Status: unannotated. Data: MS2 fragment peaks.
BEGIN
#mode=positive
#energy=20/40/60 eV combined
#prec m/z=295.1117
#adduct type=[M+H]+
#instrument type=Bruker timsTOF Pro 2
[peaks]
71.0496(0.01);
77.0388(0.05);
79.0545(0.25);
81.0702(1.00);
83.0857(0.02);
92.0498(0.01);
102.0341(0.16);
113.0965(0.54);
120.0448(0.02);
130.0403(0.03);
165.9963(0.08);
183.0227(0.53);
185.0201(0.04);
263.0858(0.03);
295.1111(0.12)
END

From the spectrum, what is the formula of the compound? C14H18N2O3S. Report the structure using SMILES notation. COC1CCCCC1NS(=O)(=O)c1ccccc1C#N.
